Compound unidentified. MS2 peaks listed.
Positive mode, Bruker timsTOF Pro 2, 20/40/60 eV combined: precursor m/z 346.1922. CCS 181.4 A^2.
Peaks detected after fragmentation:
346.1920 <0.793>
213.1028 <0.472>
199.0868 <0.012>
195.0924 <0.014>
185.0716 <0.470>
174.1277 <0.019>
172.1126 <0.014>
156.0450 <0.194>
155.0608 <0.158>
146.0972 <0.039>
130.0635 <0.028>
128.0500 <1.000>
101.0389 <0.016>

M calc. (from [M+H]+): 346.1922 - 1.0073 = 345.1849 Da
Formula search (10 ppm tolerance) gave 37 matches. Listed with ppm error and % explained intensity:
C9H22F3N9O2 +0.2 ppm, 57%
C19H24FN3O2 -1.0 ppm, 99%
C22H23N3O +2.3 ppm, 99%
C19H27N3OS -7.4 ppm, 99%
Candidate C22H23N3O preferred (+2.3 ppm, RDBE 13); candidates such as C19H24FN3O2 achieve the same coverage only with more heteroatom kinds.
Candidate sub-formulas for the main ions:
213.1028 C13H13N2O+, loss of C9H11N
185.0716 C11H9N2O+, loss of C11H15N
156.0450 C10H6NO+, loss of C12H18N2
155.0608 C10H7N2+, loss of C12H17NO
146.0972 C10H12N+, loss of C12H12N2O
128.0500 C9H6N+, loss of C13H18N2O
In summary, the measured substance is O=C(NCCCN1CCc2ccccc2C1)c1nccc2ccccc12, of composition C22H23N3O.
